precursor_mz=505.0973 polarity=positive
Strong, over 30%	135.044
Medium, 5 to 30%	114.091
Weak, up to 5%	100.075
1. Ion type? [M+H]+
2. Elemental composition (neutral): C23H25IN2O3
3. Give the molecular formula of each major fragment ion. 135.044 C8H7O2+, 114.091 C6H12NO+
4. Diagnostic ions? 135.044 = methylenedioxybenzyl or methoxybenzoyl; 100.075 = methylene-morpholinium
5. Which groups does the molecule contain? ketone, methoxy, tertiary amine, benzene ring, indole, morpholine
6. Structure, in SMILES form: C1CN(CCn2c(C)c(C(=O)c3ccc(OC)cc3)c3ccc(I)cc32)CCO1
7. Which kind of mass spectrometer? Orbitrap ID-X
8. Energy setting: NCE 30%
